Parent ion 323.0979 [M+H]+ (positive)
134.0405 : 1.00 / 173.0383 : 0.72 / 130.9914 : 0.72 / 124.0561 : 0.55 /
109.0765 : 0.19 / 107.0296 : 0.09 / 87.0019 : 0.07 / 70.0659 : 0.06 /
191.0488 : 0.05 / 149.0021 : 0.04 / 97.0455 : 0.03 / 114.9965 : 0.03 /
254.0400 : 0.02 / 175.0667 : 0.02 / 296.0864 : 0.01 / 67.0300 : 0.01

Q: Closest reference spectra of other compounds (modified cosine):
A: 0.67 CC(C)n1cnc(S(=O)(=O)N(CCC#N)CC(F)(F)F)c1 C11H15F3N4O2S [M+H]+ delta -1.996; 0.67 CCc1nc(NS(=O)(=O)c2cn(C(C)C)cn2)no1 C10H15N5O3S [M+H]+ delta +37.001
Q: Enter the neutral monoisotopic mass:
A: 322.0900
Q: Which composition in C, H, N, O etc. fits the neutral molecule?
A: C14H15FN4O2S
Q: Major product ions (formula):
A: 134.0405 C8H5FN+; 130.9914 C3H3N2O2S+; 124.0561 C7H7FN+; 109.0765 C6H9N2+; 107.0296 C7H4F+; 97.0455 C6H6F+; 87.0019 C2H3N2S+
Q: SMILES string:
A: CC(C)n1cnc(S(=O)(=O)NC(C#N)c2ccccc2F)c1
Q: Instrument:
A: Bruker timsTOF Pro 2
Q: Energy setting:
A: 40 eV
Q: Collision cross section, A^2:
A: 174.5
